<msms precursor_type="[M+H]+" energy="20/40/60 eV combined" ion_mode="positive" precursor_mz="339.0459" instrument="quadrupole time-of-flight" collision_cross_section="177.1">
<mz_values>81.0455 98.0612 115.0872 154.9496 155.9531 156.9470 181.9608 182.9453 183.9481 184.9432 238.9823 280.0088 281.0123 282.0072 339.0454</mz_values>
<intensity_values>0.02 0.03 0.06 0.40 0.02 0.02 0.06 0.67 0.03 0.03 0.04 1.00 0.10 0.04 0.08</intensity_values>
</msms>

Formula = C13H15BrN4O2
Smiles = CC(CC(N)=O)NCc1noc(-c2cccc(Br)c2)n1
